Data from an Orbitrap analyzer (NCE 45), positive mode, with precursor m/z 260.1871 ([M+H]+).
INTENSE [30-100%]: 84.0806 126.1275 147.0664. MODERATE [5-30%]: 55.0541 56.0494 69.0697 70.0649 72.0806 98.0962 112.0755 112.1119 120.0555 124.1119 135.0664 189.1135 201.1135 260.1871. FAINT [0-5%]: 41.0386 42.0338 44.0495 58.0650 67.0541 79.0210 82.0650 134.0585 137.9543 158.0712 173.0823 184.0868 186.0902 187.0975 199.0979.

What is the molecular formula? C14H21N5. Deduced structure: CCCN1CCC(CNc2nccc3[nH]cnc23)C1.
